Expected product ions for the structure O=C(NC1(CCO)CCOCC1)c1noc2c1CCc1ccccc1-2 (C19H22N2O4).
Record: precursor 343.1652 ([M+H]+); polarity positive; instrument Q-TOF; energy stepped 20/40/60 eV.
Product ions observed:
strong (>30%): 198.056 [C12H8NO2+] 215.082 [C12H11N2O2+]
medium (5-30%): 77.039 [C6H5+] 81.070 [C6H9+] 91.055 [C7H7+] 93.070 [C7H9+] 115.055 127.054 142.066 [C10H8N+] 143.050 170.060 [C11H8NO+]
weak (<5%): 79.055 [C6H7+] 145.065 154.066 [C11H8N+] 172.076 [C11H10NO+] 216.066 [C12H10NO3+]
